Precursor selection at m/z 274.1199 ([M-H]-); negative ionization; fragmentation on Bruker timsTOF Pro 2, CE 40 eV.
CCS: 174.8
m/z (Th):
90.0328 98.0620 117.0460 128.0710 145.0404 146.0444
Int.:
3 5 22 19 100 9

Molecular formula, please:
C14H17N3O3
Precursor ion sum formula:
C14H16N3O3-
Note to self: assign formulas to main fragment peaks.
145.0404 C8H5N2O-, 128.0710 C6H10NO2-, 117.0460 C7H5N2-, 98.0620 C5H8NO-
Translate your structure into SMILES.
c1cc2[nH]c(=O)[nH]c2cc1CNC(=O)C1CCOC1C
